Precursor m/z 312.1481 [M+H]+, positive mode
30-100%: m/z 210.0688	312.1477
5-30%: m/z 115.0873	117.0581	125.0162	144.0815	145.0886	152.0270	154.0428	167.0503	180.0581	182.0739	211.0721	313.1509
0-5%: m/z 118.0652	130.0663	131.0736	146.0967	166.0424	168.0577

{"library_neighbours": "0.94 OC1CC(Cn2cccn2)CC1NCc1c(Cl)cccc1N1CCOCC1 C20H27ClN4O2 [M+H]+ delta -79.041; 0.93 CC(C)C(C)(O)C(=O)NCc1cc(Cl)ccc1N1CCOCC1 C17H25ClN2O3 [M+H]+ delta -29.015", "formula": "C15H22ClN3O2", "diagnostic_ions": "125.0162 = chlorobenzyl", "smiles": "CN(C)CC(=O)NCc1cc(Cl)ccc1N1CCOCC1", "name": "N-{[5-chloro-2-(morpholin-4-yl)phenyl]methyl}-2-(dimethylamino)acetamide", "instrument": "Bruker timsTOF Pro 2", "collision_energy": "20/40/60 eV combined", "ccs": "172.6"}
